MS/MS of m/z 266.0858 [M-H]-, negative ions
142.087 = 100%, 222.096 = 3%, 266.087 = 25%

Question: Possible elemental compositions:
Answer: C13H17NO3S (+0.6 ppm), C13H15ClFN3 (-2.9 ppm), C9H17NO8 (-8.8 ppm); 19 CHNOPSFCl formulas within 10 ppm
Question: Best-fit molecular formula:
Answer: C13H17NO3S
Question: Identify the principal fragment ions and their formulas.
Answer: 222.096 C12H16NOS-, 142.087 C7H12NO2-
Question: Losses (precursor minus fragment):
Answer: CO2 (carbon dioxide) to 222.096
Question: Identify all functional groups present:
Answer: carboxylic acid; amide; pyrrolidine; thiophene
Question: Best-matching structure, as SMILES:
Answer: O=C(O)CCC1CCN(C(=O)Cc2ccsc2)C1
Question: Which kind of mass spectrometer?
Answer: Bruker timsTOF Pro 2
Question: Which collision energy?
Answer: 20 eV
Question: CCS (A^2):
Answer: 162.4
